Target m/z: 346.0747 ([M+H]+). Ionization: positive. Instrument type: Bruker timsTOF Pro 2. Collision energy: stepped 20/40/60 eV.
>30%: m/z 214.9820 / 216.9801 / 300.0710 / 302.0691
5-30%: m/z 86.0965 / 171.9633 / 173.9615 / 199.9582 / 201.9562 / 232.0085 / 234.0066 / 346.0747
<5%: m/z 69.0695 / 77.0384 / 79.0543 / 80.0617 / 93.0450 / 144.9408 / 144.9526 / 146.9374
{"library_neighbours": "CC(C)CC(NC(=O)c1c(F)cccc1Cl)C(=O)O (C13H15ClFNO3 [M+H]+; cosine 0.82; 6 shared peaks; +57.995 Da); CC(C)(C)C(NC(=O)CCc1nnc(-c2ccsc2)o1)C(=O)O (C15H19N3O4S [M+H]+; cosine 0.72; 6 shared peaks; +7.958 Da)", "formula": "C13H20BrN3O3", "fragments": "300.0710 C12H19BrN3O+; 232.0085 C7H11BrN3O+; 214.9820 C7H8BrN2O+; 199.9582 C6H5BrN2O+; 171.9633 C5H5BrN2+; 86.0965 C5H12N+; 79.0543 C6H7+", "smiles": "CCC(C)C(NC(=O)c1[nH]nc(C(C)C)c1Br)C(=O)O", "name": "(2S,3S)-2-{[4-bromo-3-(propan-2-yl)-1H-pyrazol-5-yl]formamido}-3-methylpentanoic acid"}
